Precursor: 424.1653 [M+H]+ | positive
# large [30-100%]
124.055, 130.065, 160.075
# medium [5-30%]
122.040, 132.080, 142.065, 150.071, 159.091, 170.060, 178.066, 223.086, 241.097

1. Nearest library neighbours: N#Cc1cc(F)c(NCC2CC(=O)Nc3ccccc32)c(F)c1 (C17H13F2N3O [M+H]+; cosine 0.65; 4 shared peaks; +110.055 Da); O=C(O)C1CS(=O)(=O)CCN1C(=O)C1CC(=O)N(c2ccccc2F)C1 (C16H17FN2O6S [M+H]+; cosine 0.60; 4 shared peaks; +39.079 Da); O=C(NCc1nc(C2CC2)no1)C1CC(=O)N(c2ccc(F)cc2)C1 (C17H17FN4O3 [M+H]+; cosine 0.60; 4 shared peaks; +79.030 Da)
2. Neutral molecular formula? C23H22FN3O4
3. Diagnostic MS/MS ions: 159.091 = tryptophan immonium; 130.065 = indolylmethyl (quinolinium)
4. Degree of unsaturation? 14
5. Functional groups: ester, amide, lactam, methoxy, benzene ring, indole, aryl fluoride
6. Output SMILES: COC(=O)C(Cc1c[nH]c2ccccc12)NC(=O)C1CC(=O)N(c2ccccc2F)C1
7. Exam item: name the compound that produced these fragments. EiM08-09419
8. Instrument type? Orbitrap ID-X
9. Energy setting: NCE 60%
